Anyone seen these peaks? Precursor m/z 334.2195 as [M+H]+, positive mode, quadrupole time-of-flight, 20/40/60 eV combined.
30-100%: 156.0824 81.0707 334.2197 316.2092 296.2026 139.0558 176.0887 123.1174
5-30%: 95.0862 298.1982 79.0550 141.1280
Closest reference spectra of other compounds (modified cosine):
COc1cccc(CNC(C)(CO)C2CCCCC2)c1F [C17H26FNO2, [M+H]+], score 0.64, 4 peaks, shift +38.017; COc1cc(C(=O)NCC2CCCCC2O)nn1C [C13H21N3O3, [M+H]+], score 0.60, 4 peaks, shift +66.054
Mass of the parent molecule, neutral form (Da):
333.2116
Possible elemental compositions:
C17H29F2NO3 (+2.0 ppm), C17H32FNO2S (-4.7 ppm), C10H26F3N7O2 (+6.6 ppm); 13 CHNOPSFCl formulas within 10 ppm
Molecular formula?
C17H29F2NO3
Give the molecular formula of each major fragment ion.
316.2092 C17H28F2NO2+; 298.1982 C17H26F2NO+; 176.0887 C8H12F2NO+; 156.0824 C8H11FNO+; 139.0558 C8H8FO+; 123.1174 C9H15+; 95.0862 C7H11+; 81.0707 C6H9+
Inferred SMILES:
O=C(NC(CCO)C1CCCCC1)C(F)(F)C1(O)CCCCC1
Name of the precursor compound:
N-(1-cyclohexyl-3-hydroxypropyl)-2,2-difluoro-2-(1-hydroxycyclohexyl)acetamide
